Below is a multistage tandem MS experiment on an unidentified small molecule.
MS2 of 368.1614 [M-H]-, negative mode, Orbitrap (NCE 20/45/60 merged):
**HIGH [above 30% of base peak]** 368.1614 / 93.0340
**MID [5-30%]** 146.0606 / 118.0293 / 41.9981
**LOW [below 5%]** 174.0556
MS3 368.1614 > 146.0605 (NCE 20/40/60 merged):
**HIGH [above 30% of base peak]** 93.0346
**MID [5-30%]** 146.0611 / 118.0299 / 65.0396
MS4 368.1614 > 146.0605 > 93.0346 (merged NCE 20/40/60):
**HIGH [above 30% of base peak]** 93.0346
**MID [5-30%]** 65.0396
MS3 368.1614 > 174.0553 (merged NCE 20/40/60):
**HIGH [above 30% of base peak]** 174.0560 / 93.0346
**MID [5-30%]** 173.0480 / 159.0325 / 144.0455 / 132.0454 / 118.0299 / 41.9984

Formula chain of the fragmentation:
C20H22N3O4- -(C11H14N2O3)-> C9H8NO- -(C3H3N)-> C6H5O-
C20H22N3O4- -(C10H14N2O2)-> C10H8NO2-
Which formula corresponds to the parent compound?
C20H23N3O4
Structure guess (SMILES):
c1cccc2c1C1(CCO2)NC(=O)N(CCCC2(C#N)CCOCC2)C1=O
